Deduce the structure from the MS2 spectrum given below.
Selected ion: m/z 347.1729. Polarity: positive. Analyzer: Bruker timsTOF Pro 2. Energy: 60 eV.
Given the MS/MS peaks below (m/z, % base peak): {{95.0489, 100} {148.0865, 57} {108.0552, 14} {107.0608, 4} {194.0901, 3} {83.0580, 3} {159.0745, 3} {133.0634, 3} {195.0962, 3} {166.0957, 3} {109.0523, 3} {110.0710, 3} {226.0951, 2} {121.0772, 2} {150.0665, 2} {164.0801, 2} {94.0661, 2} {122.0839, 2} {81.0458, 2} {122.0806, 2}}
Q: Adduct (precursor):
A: [M+NH4]+
Q: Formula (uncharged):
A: C17H19N3O4
Q: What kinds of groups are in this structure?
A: amide; benzene ring; imidazole
Q: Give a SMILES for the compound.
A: Cn1ccnc1C1OCCC1CNC(=O)c1ccc2c(c1)OCO2
